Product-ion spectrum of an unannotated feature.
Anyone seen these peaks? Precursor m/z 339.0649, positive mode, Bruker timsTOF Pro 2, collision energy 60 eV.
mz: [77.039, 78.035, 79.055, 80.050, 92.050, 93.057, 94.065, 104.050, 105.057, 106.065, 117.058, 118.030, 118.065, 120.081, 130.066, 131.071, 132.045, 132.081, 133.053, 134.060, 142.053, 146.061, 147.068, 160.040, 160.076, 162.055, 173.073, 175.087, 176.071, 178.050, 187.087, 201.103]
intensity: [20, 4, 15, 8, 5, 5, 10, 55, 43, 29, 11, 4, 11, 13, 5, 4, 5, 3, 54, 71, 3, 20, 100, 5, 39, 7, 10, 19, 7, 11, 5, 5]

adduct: [M+H]+
formula: C14H14N2O6S
smiles: Cc1ccc2oc(C(=O)N3CCS(=O)(=O)CC3C(=O)O)cc2n1
name: 4-{5-methylfuro[3,2-b]pyridine-2-carbonyl}-1,1-dioxo-1lambda6-thiomorpholine-3-carboxylic acid
